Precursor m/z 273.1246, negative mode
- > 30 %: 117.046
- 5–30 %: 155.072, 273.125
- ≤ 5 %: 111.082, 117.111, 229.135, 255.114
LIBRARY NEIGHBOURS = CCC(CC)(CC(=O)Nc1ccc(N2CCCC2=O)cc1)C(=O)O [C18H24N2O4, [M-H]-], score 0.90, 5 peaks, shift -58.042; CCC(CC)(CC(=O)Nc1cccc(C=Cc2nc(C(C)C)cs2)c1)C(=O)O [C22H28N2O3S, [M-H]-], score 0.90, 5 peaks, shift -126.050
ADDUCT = [M-H]-
NEUTRAL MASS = 274.1317
CANDIDATE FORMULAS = C15H18N2O3 (+0.5 ppm), C10H21F3N2OS (-2.9 ppm), C12H19FN2O4 (-3.7 ppm), C10H18F4N2O2 (+5.2 ppm), C13H15FN6 (-8.6 ppm); 19 CHNOPSFCl formulas within 10 ppm
FORMULA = C15H18N2O3
FRAGMENTS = 229.135 C14H17N2O-, 155.072 C8H11O3-, 117.046 C7H5N2-
RDBE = 8
SMILES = CCC(CC)(CC(=O)Nc1cccc(C#N)c1)C(=O)O
INSTRUMENT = Bruker timsTOF Pro 2
COLLISION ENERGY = 20 eV
CCS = 165.2
